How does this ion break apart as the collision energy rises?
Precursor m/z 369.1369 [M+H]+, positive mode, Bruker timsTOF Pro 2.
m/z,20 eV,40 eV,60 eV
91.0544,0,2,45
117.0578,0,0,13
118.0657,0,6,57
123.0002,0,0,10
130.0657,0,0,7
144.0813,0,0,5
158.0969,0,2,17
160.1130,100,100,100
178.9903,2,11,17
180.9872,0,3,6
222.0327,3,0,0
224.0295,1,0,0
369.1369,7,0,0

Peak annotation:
178.9903 C9H4ClO2+; 160.1130 C11H14N+; 158.0969 C11H12N+; 123.0002 C7H4Cl+; 118.0657 C8H8N+; 117.0578 C8H7N+; 91.0544 C7H7+
Which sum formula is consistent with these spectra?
C21H21ClN2O2
Structure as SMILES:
CN(Cc1ccccc1N1CCCC1)C(=O)c1cc2cc(Cl)ccc2o1
